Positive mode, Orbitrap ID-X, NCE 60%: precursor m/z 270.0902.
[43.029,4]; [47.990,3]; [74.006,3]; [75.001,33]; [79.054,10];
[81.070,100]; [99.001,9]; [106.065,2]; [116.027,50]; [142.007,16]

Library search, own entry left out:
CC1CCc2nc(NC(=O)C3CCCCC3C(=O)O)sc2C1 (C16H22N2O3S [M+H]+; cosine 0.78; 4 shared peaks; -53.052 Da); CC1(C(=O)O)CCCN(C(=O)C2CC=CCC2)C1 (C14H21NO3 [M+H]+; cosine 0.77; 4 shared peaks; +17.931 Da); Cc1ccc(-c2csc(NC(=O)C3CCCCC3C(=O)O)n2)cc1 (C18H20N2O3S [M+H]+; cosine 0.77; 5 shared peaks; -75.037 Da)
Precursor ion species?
[M+H]+
Which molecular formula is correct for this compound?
C11H15N3O3S
Determine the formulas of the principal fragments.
142.007 C4H4N3OS+, 116.027 C3H6N3S+, 81.070 C6H9+
If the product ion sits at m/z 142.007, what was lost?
C7H12O2
SMILES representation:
Cc1nnc(NC(=O)C2CCCCC2C(=O)O)s1
